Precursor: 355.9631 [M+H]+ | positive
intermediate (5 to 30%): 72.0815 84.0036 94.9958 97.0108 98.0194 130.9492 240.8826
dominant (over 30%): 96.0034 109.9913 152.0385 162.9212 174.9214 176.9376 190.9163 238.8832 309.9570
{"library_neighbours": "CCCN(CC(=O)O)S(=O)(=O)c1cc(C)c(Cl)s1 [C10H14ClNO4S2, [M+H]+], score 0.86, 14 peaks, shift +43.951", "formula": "C10H14BrNO4S2", "fragments": "309.9570 C9H13BrNO2S2+; 238.8832 C5H4BrO2S2+; 176.9376 C5H6BrS+; 174.9214 C5H4BrS+; 162.9212 C4H4BrS+; 152.0385 C4H10NO3S+; 109.9913 CH4NO3S+; 96.0034 C5H4S+", "rdbe": "4", "smiles": "CCCN(CC(=O)O)S(=O)(=O)c1sc(C)cc1Br", "instrument": "Bruker timsTOF Pro 2", "collision_energy": "20/40/60 eV combined", "ccs": "159.5"}
